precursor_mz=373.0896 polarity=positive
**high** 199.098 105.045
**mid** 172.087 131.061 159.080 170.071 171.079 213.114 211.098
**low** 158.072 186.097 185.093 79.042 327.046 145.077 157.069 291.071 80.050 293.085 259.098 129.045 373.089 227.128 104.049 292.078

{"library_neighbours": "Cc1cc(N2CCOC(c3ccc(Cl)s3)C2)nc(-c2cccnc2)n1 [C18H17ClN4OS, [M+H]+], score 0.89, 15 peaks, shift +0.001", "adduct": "[M+H]+", "formula": "C18H17ClN4OS", "precursor_ion": "C18H18ClN4OS+", "smiles": "Cc1cc(N2CCOC(c3ccc(Cl)s3)C2)nc(-c2ccncc2)n1", "instrument": "Bruker timsTOF Pro 2", "collision_energy": "60 eV", "ccs": "193.8"}
